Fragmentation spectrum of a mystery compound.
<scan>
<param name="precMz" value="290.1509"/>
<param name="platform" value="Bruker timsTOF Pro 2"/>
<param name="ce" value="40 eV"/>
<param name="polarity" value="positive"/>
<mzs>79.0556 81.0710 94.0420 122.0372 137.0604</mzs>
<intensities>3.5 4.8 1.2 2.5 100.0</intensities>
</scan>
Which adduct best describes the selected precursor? [M+H]+
Which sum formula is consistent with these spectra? C15H19N3O3
Which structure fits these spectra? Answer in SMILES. CCc1oc(C(=O)N2CCC(c3nc(C)no3)C2)cc1C
